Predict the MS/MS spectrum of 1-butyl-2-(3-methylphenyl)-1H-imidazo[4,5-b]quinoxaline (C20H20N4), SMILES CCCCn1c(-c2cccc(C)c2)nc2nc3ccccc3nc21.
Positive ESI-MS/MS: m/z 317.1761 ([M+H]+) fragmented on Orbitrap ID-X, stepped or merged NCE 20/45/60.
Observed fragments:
95.0602,2% 107.0601,6% 117.0441,3%
118.0646,6% 144.0551,15% 145.0757,5%
157.0757,4% 169.0759,4% 173.1073,16%
181.0760,2% 223.1230,14% 261.1132,99%
317.1758,100%
